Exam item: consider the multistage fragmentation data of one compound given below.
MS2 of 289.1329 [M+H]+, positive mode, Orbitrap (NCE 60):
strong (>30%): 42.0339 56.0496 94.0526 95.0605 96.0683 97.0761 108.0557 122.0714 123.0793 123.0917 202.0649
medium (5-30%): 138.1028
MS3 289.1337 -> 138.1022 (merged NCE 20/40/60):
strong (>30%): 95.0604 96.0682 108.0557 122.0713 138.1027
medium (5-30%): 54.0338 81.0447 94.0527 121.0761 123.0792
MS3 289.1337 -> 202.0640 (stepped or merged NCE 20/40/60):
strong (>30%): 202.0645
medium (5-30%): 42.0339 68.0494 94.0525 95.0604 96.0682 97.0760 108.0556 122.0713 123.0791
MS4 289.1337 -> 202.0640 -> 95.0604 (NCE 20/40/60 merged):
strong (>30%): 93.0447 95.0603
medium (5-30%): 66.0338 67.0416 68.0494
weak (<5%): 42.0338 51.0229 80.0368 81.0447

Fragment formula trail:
C11H21N4O3S+ -(C4H9NO3S)-> C7H12N3+
C11H21N4O3S+ -(C4H9NO)-> C7H12N3O2S+ -(C2H5NO2S)-> C5H7N2+
{"formula": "C11H20N4O3S", "smiles": "Cc1nn(C)cc1C(C)NS(=O)(=O)N1CCOCC1"}
